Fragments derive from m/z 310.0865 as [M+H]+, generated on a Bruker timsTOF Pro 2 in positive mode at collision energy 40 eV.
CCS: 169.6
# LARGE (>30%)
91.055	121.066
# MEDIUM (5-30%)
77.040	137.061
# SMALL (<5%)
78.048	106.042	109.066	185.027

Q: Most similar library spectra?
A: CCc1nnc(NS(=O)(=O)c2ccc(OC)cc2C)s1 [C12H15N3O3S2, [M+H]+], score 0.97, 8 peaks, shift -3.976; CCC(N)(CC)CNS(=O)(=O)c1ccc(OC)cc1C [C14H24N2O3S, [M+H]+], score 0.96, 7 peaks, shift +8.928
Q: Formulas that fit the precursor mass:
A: C12H13FN5O2P (+0.4 ppm), C16H14F3NS (-2.2 ppm), C13H15N3O4S (+2.9 ppm), C10H19ClF3NO2S (+4.9 ppm), C19H10F3N (+8.7 ppm); 57 CHNOPSFCl formulas within 10 ppm
Q: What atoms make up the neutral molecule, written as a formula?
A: C13H15N3O4S
Q: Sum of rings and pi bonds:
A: 8
Q: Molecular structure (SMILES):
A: COc1ccc(S(=O)(=O)Nc2nnc(C3CC3)o2)c(C)c1
